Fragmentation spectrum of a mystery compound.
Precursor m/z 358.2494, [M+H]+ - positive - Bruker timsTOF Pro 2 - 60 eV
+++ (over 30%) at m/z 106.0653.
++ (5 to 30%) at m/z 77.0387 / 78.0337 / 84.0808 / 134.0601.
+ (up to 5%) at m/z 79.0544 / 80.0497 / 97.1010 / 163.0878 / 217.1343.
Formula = C21H31N3O2
Name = 2-cyclohexyl-N-[(3S)-1-(3-ethylpyridine-2-carbonyl)piperidin-3-yl]acetamide
Smiles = N1(C(=O)c2ncccc2CC)CCCC(NC(=O)CC2CCCCC2)C1
